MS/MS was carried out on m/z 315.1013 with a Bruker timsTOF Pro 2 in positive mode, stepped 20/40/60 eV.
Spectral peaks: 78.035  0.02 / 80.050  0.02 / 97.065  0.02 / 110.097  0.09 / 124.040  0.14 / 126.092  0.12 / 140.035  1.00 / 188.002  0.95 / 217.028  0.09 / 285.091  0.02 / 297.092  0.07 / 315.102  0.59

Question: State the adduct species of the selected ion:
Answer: [M+H]+
Question: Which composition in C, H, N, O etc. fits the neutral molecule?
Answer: C13H18N2O5S
Question: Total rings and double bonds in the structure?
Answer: 6
Question: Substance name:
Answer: 1-methyl-4-{2-oxa-7-azaspiro[4.4]nonane-7-sulfonyl}-1H-pyrrole-2-carboxylic acid
Question: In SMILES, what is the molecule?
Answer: Cn1cc(S(=O)(=O)N2CCC3(CCOC3)C2)cc1C(=O)O
